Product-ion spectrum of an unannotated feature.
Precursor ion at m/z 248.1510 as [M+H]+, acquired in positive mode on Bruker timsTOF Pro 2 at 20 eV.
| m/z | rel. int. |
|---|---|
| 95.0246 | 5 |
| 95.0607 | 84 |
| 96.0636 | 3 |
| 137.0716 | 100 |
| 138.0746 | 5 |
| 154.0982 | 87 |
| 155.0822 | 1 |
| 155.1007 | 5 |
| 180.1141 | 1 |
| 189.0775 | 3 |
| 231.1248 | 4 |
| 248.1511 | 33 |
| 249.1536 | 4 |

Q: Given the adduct [M+H]+, what is the neutral mass? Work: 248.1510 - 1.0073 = 247.1437 Da.
Got 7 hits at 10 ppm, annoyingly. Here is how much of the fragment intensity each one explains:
C12H17N5O +1.7 ppm, 94%
C9H18FN5O2 -3.0 ppm, 58%
C10H22N3O2P -5.0 ppm, 57%
The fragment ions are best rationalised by C12H17N5O (delta +1.7 ppm, RDBE 7).
Top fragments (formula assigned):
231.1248 C12H15N4O+, loss of ammonia (H3N)
154.0982 C7H12N3O+, loss of C5H6N2
137.0716 C7H9N2O+, loss of C5H9N3
95.0607 C5H7N2+, loss of C7H11N3O
95.0246 C4H3N2O+, loss of C8H15N3
Substructures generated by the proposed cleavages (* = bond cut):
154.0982 *NC(=O)c1ccn(C(C)C)n1
137.0716 *C(=O)c1ccn(C(C)C)n1
95.0607 *C(C)c1ncc[nH]1
95.0246 *C(=O)c1ccn(*)n1
Answer: C12H17N5O, CC(NC(=O)c1ccn(C(C)C)n1)c1ncc[nH]1
